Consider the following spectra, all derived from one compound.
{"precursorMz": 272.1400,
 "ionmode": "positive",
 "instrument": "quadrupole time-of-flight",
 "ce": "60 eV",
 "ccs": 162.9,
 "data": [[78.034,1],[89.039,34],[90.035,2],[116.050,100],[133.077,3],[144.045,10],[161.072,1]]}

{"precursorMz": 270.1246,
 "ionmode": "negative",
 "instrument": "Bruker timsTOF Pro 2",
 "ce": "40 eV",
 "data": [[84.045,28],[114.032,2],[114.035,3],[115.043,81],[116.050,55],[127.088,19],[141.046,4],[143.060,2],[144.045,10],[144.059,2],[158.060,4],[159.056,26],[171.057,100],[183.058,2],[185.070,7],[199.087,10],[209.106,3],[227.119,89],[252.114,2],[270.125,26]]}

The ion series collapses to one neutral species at 271.1327 from 272.1400 as [M+H]+; 271.1319 from 270.1246 as [M-H]-.
What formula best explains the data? C15H17N3O2. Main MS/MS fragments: from the [M-H]- precursor, 227.119 C14H15N2O-; 171.057 C10H7N2O-; 116.050 C8H6N-; 115.043 C8H5N-; 84.045 C4H6NO-. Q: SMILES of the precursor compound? CC1CN(C(=O)c2ccc3cc[nH]c3c2)CC1C(N)=O. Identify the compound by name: (3S,4S)-1-(1H-indole-6-carbonyl)-4-methylpyrrolidine-3-carboxamide.
